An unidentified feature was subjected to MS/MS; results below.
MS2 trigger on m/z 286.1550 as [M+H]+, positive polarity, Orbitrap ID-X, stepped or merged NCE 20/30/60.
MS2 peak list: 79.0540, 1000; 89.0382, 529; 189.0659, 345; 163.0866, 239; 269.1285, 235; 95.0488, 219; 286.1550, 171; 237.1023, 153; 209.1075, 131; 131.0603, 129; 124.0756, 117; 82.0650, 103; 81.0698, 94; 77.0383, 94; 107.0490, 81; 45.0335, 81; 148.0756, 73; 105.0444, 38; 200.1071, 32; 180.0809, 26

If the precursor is [M+H]+, then M = 286.1550 - 1.0073 = 285.1477 Da.
11 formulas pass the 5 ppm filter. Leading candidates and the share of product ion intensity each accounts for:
C16H19N3O2 0.0 ppm, 96%
C7H21FN7O2P -0.4 ppm, 44%
C9H19N9S -2.4 ppm, 53%
C11H20ClN7 +3.0 ppm, 51%
C13H20FN3O3 -4.0 ppm, 72%
Fragment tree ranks C16H19N3O2 first (0.0 ppm, RDBE 9).
Peak-by-peak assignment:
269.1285 C16H17N2O2+, loss of ammonia (H3N)
237.1023 C15H13N2O+, loss of CH7NO
209.1075 C14H13N2+, loss of C2H7NO2
189.0659 C10H9N2O2+, loss of C6H11N
163.0866 C9H11N2O+, loss of C7H9NO
131.0603 C8H7N2+, loss of C8H13NO2
89.0382 C7H5+, loss of C9H15N3O2
82.0650 C5H8N+, loss of C11H12N2O2
79.0540 C6H7+, loss of C10H13N3O2
Formula C16H19N3O2 - structure o1nc(-c2ccc(COC)cc2)nc1C1CC(N)C2CC12.
